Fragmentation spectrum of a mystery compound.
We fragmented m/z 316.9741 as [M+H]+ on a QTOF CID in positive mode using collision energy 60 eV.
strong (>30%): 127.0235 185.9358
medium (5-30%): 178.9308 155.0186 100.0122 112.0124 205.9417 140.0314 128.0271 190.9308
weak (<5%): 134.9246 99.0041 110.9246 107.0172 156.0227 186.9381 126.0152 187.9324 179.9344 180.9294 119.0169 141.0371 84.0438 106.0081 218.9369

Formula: C11H7BrF2N2O2
Rdbe: 8
Groups: amide; benzene ring; aryl fluoride; aryl bromide
Name: N-(2-bromo-3,5-difluorophenyl)-3-methyl-1,2-oxazole-5-carboxamide
Smiles: Cc1cc(C(=O)Nc2cc(F)cc(F)c2Br)on1
